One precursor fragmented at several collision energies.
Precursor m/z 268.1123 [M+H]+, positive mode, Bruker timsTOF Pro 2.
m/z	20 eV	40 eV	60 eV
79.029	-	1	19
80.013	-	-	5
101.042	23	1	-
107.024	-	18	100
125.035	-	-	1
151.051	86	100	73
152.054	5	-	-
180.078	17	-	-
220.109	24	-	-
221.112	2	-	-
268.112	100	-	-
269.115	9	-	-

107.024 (C5H3N2O+) becomes the base peak at high energy, while 268.112 (C12H18N3O2S+) holds that role at low energy.
- Fragment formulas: 220.109 C11H14N3O2+, 180.078 C8H10N3O2+, 151.051 C7H7N2O2+, 107.024 C5H3N2O+, 101.042 C5H9S+, 79.029 C4H3N2+
- Anyone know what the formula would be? C12H17N3O2S
- State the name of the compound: 1-{5H,6H,8H-imidazo[2,1-c][1,4]oxazine-2-carbonyl}-3-(methylsulfanyl)pyrrolidine
- Suggested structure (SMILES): CSC1CCN(C(=O)c2cn3c(n2)COCC3)C1
